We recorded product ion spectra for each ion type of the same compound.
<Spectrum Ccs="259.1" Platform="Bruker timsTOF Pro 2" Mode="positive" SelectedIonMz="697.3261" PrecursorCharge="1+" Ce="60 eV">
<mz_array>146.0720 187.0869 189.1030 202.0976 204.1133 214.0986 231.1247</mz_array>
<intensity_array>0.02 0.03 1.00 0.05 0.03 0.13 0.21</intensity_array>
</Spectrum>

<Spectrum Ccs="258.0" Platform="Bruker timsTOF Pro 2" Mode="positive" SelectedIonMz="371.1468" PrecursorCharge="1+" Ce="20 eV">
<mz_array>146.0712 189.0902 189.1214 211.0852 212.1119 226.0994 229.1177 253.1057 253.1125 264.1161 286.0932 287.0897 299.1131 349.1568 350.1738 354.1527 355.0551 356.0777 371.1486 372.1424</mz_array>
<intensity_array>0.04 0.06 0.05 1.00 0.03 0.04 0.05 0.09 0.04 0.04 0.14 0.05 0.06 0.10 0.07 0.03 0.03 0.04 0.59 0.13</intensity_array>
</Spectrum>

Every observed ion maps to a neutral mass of 348.1594 from 697.3261 as [2M+H]+, 348.1576 from 371.1468 as [M+Na]+.
Predicted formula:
C20H20N4O2
Fragment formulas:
from the [2M+H]+ precursor, 231.1247 C12H15N4O+, 214.0986 C12H12N3O+, 189.1030 C11H13N2O+
Canonical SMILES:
O=C1CCCN1c1ccc(NCc2noc(Cc3ccccc3)n2)cc1
